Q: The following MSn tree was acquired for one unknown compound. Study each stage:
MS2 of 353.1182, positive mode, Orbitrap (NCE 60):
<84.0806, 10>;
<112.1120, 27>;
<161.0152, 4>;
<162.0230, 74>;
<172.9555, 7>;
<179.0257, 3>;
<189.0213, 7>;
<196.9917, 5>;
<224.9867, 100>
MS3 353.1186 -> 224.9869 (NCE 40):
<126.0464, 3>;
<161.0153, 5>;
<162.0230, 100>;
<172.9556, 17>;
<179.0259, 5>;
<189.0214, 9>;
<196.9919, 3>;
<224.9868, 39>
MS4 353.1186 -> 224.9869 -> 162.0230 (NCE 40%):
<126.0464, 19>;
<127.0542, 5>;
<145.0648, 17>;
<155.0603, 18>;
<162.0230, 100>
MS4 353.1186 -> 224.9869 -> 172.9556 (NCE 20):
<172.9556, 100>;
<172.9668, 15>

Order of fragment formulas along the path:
C18H23Cl2N2O+ -(C7H16N2)-> C11H7Cl2O+ -(CClO)-> C10H7Cl+
C18H23Cl2N2O+ -(C7H16N2)-> C11H7Cl2O+ -(C4H4)-> C7H3Cl2O+
Adduct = [M+H]+
Formula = C18H22Cl2N2O
Smiles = CCN1CCCC1CNCc1ccc(-c2cc(Cl)ccc2Cl)o1
